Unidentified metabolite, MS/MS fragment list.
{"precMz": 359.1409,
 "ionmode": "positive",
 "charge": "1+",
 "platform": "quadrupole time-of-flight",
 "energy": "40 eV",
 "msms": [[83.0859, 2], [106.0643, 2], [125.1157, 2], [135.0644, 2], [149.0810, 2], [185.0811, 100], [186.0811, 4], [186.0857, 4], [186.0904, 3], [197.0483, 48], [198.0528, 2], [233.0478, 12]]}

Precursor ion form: [M+Na]+. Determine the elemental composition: C17H24N2O3S. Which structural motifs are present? amide, benzene ring. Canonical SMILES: CN(C)C(=O)c1cccc(CS(=O)CC(=O)NC2CCCC2)c1.
